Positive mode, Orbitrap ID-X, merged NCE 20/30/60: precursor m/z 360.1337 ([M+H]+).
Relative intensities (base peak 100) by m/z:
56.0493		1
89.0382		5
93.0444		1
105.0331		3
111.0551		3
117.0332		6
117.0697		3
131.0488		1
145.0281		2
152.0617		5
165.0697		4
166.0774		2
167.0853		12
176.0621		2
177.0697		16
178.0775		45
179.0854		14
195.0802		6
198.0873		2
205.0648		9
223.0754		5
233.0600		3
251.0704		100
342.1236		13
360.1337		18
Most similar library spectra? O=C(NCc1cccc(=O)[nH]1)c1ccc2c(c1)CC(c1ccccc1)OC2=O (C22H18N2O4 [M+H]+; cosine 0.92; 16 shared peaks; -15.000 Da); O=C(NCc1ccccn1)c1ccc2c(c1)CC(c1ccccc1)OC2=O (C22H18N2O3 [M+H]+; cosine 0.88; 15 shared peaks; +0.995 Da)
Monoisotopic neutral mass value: 359.1270
Which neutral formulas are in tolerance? C13H27ClNO6P (-0.1 ppm), C21H17N3O3 (-1.6 ppm), C14H28ClFNO2PS (+3.7 ppm), C14H22FN5OS2 (+4.0 ppm); 43 CHNOPSFCl formulas within 5 ppm
Which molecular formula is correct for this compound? C21H17N3O3
Annotate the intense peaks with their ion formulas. 342.1236 C21H16N3O2+, 251.0704 C16H11O3+, 179.0854 C14H11+, 178.0775 C14H10+, 177.0697 C14H9+
Which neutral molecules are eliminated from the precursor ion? H2O (water) to 342.1236
Structural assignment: O=C(NCc1ncccn1)c1ccc2c(c1)CC(c1ccccc1)OC2=O
Name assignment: 1-oxo-3-phenyl-N-[(pyrimidin-2-yl)methyl]-3,4-dihydro-1H-2-benzopyran-6-carboxamide
